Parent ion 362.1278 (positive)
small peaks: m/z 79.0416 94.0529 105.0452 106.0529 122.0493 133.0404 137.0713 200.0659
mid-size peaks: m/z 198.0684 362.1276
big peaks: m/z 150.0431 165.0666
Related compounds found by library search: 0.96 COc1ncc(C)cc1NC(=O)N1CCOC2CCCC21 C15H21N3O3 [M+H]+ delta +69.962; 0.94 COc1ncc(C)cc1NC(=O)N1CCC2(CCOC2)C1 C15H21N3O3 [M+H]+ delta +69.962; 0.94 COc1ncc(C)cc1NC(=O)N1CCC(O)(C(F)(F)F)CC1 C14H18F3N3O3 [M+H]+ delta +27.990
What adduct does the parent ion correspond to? [M+H]+
Candidate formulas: C15H23NO7S (+2.8 ppm), C18H20ClN3O3 (+3.3 ppm), C18H20ClF4N (-4.2 ppm), C10H24ClN5O5S (+5.1 ppm), C11H16F5N5O3 (+8.8 ppm); 88 CHNOPSFCl formulas within 10 ppm
Anyone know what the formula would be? C18H20ClN3O3
Looking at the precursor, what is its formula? C18H21ClN3O3+
Hydrogen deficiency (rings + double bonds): 10
Predicted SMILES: COc1ncc(C)cc1NC(=O)N1CCOC(c2ccc(Cl)cc2)C1
Instrument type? Bruker timsTOF Pro 2
Energy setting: 20/40/60 eV combined
Collision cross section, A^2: 189.6
